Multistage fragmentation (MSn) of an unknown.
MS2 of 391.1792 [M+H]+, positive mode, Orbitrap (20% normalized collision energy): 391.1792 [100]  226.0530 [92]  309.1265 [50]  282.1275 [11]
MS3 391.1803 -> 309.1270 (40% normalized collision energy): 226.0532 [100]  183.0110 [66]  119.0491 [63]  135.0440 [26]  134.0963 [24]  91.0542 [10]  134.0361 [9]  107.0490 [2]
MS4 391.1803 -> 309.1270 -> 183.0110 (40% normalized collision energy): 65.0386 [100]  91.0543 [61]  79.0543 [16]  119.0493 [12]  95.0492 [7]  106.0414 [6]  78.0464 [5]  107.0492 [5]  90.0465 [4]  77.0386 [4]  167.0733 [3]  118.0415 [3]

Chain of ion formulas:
C19H27N4O3S+ -(C4H6N2)-> C15H21N2O3S+ -(C7H14N2)-> C8H7O3S+
FORMULA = C19H26N4O3S
SMILES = CCNS(=O)(=O)c1ccc(C)c(C(=O)N2CCCCC2c2ccnn2C)c1
